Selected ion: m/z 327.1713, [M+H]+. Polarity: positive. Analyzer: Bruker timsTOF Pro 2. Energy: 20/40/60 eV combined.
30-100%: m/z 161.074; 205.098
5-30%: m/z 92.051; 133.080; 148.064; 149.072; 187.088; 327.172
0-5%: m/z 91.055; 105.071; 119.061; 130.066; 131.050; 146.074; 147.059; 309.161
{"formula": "C19H22N2O3", "smiles": "Cc1ccc(OCC(O)Cn2c(=O)n(C)c3ccccc32)c(C)c1"}
